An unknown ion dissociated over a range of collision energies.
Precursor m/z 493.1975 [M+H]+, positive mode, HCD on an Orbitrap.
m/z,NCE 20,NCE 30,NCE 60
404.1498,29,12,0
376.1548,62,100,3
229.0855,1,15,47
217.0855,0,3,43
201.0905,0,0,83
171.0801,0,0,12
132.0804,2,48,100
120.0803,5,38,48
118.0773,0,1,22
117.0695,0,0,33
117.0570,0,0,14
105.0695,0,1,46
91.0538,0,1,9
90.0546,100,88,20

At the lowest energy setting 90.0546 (C3H8NO2+) is the base peak; at the highest, 132.0804 (C9H10N+) is.
Question: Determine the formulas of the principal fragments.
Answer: 404.1498 C24H22NO5+; 376.1548 C23H22NO4+; 229.0855 C14H13O3+; 217.0855 C13H13O3+; 201.0905 C13H13O2+; 171.0801 C12H11O+; 132.0804 C9H10N+; 120.0803 C8H10N+
Question: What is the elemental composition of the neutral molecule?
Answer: C27H28N2O7
Question: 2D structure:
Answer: Cc1c(OCC(=O)NC(Cc2ccccc2)C(=O)NCCC(=O)O)ccc2c3c(c(=O)oc12)CCC3
Question: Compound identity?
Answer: EiM07-17364
